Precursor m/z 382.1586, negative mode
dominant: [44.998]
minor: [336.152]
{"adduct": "[M+HCOO]-", "candidate_formulas": "C9H23ClF3N7O (-0.2 ppm), C17H21F2N3O2 (+0.6 ppm), C19H25ClFNO (-1.4 ppm); 21 CHNOPSFCl formulas within 5 ppm", "formula": "C17H21F2N3O2", "smiles": "CC(NC(=O)NCc1nc(C(C)(C)C)co1)c1cccc(F)c1F", "instrument": "Orbitrap ID-X", "collision_energy": "NCE 20%"}
